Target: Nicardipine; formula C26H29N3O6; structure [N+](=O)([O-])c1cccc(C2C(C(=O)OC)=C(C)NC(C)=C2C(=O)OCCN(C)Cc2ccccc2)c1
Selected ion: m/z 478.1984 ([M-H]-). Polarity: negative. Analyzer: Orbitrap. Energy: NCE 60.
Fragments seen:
mz <- c(45.9930, 92.0262, 61.9878, 122.0241, 224.0707, 108.0211, 164.0708, 95.0133, 149.0474, 150.0553, 239.0453, 82.0055, 265.0730, 163.0629)
relInt <- c(1000, 427, 370, 121, 117, 88, 65, 54, 48, 37, 35, 34, 24, 20)
